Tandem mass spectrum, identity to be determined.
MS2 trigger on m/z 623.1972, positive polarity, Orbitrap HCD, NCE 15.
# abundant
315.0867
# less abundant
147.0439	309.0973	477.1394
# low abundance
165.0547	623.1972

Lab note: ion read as [M+H]+, so M = 623.1972 - 1.0073 = 622.1899 Da.
The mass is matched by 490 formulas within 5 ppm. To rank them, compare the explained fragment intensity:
C29H25F3N8O5 -0.1 ppm, 100%
C32H37Cl2FO7 -0.2 ppm, 100%
C25H30F4N4O10 +0.2 ppm, 100%
C24H31N8O10P -0.2 ppm, 100%
C29H34O15 +0.2 ppm, 100%
Tied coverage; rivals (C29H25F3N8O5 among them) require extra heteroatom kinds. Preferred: C29H34O15, +0.2 ppm, RDBE 13.
Product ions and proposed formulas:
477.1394 C23H25O11+, loss of an anhydro-deoxyhexose (C6H10O4)
315.0867 C17H15O6+, loss of C12H20O9
309.0973 C15H17O7+, loss of C14H18O8
147.0439 C9H7O2+, loss of C20H28O13
Ontology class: Phenylpropanoids and polyketides > Flavonoids > Flavonoid glycosides
This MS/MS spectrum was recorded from OCC1OC(Oc2cc3oc(-c4ccc(OC)cc4)cc(=O)c3c(O)c2OC)C(OC2OC(C)C(O)C(O)C2O)C(O)C1O, which has the formula C29H34O15.
Why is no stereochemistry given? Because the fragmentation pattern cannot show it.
